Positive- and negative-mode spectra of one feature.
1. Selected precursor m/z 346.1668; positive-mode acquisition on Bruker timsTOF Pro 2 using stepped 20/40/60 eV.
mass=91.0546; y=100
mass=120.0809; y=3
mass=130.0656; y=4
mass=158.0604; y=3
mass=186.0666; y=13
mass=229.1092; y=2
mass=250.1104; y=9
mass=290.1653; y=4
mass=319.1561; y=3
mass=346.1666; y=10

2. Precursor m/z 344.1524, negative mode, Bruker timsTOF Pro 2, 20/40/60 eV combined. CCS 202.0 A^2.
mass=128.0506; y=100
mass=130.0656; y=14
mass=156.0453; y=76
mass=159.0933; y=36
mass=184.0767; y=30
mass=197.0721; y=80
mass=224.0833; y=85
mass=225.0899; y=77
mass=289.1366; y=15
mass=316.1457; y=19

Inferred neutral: 345.1595 from 346.1668 as [M+H]+, 345.1597 from 344.1524 as [M-H]-
Molecular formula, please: C20H19N5O
Assign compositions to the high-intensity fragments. from the [M+H]+ precursor, 319.1561 C19H19N4O+, 250.1104 C14H12N5+, 186.0666 C10H8N3O+, 130.0656 C9H8N+, 91.0546 C7H7+
Compound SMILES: CC(C)(C#N)c1ccc(NC(=O)c2cn(Cc3ccccc3)nn2)cc1
Chemical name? 1-benzyl-N-[4-(1-cyano-1-methylethyl)phenyl]-1H-1,2,3-triazole-4-carboxamide
